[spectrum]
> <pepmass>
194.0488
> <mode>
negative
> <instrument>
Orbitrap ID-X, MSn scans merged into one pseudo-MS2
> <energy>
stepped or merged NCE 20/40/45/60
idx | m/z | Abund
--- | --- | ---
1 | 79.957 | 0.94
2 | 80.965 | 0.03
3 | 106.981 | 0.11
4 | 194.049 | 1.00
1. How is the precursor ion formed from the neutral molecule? [M-H]-
2. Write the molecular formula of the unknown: C6H13NO4S
3. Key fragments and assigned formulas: 106.981 C2H3O3S-; 79.957 O3S-
4. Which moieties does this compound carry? tertiary amine, sulfonic acid, morpholine
5. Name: MES
6. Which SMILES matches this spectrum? O=S(=O)(O)CCN1CCOCC1
